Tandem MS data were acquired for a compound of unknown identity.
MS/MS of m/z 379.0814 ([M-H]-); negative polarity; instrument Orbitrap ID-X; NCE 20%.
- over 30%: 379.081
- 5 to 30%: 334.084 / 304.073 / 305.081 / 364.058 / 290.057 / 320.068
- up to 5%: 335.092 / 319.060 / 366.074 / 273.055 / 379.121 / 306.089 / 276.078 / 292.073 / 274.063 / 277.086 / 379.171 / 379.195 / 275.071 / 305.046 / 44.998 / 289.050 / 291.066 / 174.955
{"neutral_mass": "380.0896", "precursor_ion": "C21H15O7-", "fragments": "364.058 C20H12O7-; 334.084 C20H14O5-; 305.081 C19H13O4-; 304.073 C19H12O4-; 290.057 C18H10O4-", "neutral_losses": "CH3 (a methyl radical) to 364.058", "formula": "C21H16O7", "rdbe": "14", "class": "Arylnaphthalene lignans", "np_class": "Shikimates and Phenylpropanoids / Lignans", "groups": "lactone; phenol; methoxy; benzene ring", "smiles": "c12ccc(-c3c4c(c(O)c5cc(OC)c(OC)cc35)COC4=O)cc1OCO2", "name": "Diphyllin"}
